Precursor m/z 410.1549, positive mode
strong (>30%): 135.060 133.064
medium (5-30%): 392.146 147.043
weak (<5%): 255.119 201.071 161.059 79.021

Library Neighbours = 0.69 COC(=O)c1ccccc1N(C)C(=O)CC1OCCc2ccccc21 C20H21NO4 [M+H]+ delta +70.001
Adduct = [M+H]+
Candidate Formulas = C18H22F2N5O2P (-0.7 ppm), C24H21F2NO3 (-3.2 ppm), C10H29FN7O3PS2 (-4.6 ppm); 73 CHNOPSFCl formulas within 5 ppm
Formula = C24H21F2NO3
Fragments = 392.146 C24H20F2NO2+, 147.043 C9H7O2+, 135.060 C9H8F+, 133.064 C9H9O+
Neutral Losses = H2O (water) to 392.146
Smiles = O=C1C(CCC(O)c2ccc(F)cc2)C(c2ccc(O)cc2)N1c1ccc(F)cc1
Name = Ezetimibe
Instrument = Orbitrap ID-X
Collision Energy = NCE 15
